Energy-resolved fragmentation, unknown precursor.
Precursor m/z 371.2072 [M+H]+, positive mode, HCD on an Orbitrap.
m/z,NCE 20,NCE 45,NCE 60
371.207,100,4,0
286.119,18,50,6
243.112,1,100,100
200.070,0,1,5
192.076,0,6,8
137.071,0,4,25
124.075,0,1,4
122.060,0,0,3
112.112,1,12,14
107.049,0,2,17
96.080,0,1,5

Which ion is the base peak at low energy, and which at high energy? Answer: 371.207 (C20H27N4O3+) and 243.112 (C14H15N2O2+), respectively.
- Fragment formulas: 286.119 C15H16N3O3+; 243.112 C14H15N2O2+; 137.071 C7H9N2O+; 112.112 C7H14N+; 107.049 C7H7O+
- What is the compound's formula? C20H26N4O3
- Resolved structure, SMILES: c1(C2NC(=O)N(C)C3=C2C(=O)N(CCN2CCCCC2)C3)ccc(O)cc1
